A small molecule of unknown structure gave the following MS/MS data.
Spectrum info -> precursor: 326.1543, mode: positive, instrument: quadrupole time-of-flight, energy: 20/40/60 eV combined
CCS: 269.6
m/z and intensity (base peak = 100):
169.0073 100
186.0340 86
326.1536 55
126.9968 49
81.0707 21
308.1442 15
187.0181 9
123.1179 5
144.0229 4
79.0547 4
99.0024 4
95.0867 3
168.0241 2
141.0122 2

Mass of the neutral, [M+H]+ basis: 326.1543 - 1.0073 = 325.1470 Da
Mass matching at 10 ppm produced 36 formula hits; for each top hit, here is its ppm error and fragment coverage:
C15H23N3O3S +3.1 ppm, 99%
C14H25ClFNO4 +4.3 ppm, 97%
C13H25FNO5P +4.9 ppm, 98%
C12H21F2N3O5 +6.4 ppm, 82%
C15H23N3O3S was retained as the molecular formula: +3.1 ppm, RDBE 6, best fragment agreement.
Fragment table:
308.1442 C15H22N3O2S+, loss of water (H2O)
169.0073 C6H5N2O2S+, loss of C9H19NO
126.9968 C4H3N2OS+, loss of C11H21NO2
123.1179 C9H15+, loss of C6H9N3O3S
81.0707 C6H9+, loss of C9H15N3O3S
Matched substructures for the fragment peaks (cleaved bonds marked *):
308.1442 *CCC(NC(=O)c1csc(NC(C)=O)n1)C1CCCCC1
169.0073 *C(=O)c1csc(NC(C)=O)n1
123.1179 *CCC(*)C1CCCCC1
81.0707 *C1CCCCC1
Everything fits CC(=O)Nc1nc(C(=O)NC(CCO)C2CCCCC2)cs1, a C15H23N3O3S molecule.
